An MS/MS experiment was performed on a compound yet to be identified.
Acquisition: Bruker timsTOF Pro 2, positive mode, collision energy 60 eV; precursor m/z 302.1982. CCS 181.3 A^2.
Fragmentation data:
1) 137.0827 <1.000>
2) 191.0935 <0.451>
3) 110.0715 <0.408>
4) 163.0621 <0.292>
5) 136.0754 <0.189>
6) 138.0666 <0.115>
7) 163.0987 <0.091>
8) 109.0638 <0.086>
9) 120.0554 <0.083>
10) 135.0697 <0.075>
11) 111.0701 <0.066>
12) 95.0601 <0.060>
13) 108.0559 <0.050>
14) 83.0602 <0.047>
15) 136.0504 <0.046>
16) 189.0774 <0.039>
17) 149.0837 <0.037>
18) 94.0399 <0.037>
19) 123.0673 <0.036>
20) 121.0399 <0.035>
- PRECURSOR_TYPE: [M+H]+
- What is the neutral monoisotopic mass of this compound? 301.1903
- Fragment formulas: 191.0935 C9H11N4O+, 163.0987 C8H11N4+, 163.0621 C7H7N4O+, 137.0827 C6H9N4+, 136.0754 C8H10NO+
- What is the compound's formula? C16H23N5O
- Functional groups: amide; secondary amine; aniline nitrogen; piperazine; pyrimidine
- Proposed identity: N-[2-(piperazin-1-yl)pyrimidin-5-yl]spiro[3.3]heptane-1-carboxamide
- Inferred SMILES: O=C(Nc1cnc(N2CCNCC2)nc1)C1CCC12CCC2
